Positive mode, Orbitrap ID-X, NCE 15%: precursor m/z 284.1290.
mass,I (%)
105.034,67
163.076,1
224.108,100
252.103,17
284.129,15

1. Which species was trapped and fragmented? [M+H]+
2. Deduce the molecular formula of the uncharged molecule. C17H17NO3
3. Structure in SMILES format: COC(=O)C(Cc1ccccc1)NC(=O)c1ccccc1
4. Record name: N-Benzoyl-L-Phenylalanine Methyl Ester
